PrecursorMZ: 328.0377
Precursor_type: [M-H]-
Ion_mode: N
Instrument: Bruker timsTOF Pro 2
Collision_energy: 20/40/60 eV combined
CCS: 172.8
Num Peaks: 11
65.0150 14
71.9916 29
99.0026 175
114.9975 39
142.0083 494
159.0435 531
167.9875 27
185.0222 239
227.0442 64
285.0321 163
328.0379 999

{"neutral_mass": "329.0446", "precursor_ion": "C13H9F3N3O2S-", "fragments": "285.0321 C12H8F3N2OS-; 185.0222 C9H4F3O-; 159.0435 C8H6F3-; 142.0083 C4H4N3OS-; 99.0026 C3H3N2S-", "neutral_losses": "CHNO (isocyanic acid) to 285.0321", "formula": "C13H10F3N3O2S", "rdbe": "9", "groups": "amide; benzene ring; thiazole; trifluoromethyl", "smiles": "C(C(=O)Nc1nc(C(N)=O)cs1)c1cccc(C(F)(F)F)c1"}
